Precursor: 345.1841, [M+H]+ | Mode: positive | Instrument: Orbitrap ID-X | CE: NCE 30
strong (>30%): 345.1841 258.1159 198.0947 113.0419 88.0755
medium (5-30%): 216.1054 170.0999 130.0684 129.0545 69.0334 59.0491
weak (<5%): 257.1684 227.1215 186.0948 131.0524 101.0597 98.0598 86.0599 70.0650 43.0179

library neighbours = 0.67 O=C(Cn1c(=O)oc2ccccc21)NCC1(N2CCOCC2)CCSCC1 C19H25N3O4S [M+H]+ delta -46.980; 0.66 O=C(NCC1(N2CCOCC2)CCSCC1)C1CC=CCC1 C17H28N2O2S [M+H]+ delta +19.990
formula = C16H28N2O4S
smiles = CC(=O)OC(C)(C)C(=O)NCC1(N2CCOCC2)CCSCC1
